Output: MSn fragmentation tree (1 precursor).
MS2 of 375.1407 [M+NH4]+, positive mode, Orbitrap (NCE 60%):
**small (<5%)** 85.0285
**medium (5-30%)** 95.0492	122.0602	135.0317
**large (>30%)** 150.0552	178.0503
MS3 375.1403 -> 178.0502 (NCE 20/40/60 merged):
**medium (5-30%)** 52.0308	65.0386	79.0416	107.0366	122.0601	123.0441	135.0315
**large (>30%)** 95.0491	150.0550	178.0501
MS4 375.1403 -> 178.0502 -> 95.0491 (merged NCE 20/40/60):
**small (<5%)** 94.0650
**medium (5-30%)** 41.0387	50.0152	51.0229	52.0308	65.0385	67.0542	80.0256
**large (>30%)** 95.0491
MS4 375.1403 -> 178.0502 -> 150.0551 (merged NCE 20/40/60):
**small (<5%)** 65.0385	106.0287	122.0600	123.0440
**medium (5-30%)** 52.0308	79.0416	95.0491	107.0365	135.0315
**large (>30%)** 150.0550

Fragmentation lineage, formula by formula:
C15H23N2O9+ -(C6H15NO6)-> C9H8NO3+ -(C3HNO2)-> C6H7O+
C15H23N2O9+ -(C6H15NO6)-> C9H8NO3+ -(CO)-> C8H8NO2+
{"formula": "C15H19NO9", "class": "Organooxygen compounds / Carbohydrates and carbohydrate conjugates", "name": "(2S,3R,4S,5S,6R)-2-[[(2R)-3-hydroxy-7-methoxy-2H-1,4-benzoxazin-2-yl]oxy]-6-(hydroxymethyl)oxane-3,4,5-triol", "smiles": "COc1ccc2c(c1)OC(OC1OC(CO)C(O)C(O)C1O)C(=O)N2"}
